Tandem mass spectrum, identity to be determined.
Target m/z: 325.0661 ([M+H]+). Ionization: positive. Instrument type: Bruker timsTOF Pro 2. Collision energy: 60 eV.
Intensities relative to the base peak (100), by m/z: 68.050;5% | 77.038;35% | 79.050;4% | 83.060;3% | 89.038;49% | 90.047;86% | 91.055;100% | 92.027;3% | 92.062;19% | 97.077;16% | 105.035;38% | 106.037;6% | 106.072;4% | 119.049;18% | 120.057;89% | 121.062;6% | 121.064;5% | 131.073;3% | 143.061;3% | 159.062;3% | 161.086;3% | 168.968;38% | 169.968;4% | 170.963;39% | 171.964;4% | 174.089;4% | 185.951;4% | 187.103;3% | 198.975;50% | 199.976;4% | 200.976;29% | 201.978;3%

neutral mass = 324.0586
precursor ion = C13H18BrN4O+
fragments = 120.057 C6H6N3+; 91.055 C7H7+; 90.047 C7H6+
diagnostic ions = 91.055 = benzyl/tropylium, 77.038 = phenyl
formula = C13H17BrN4O
rdbe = 7
groups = methoxy; tertiary amine; benzene ring; aryl bromide
smiles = COc1ccc(Br)c(CN(C)Cc2cn(C)nn2)c1
